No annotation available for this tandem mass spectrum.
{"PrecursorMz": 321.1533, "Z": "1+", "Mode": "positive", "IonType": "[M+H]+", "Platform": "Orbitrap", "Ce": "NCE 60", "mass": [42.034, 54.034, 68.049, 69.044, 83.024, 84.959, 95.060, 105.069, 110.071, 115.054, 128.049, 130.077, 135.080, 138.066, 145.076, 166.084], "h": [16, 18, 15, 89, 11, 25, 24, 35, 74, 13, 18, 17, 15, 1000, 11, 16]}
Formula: C13H19F3N4O2
Smiles: Cc1cc(NC(=O)N2CCCC(O)(C(F)(F)F)CC2)n(C)n1
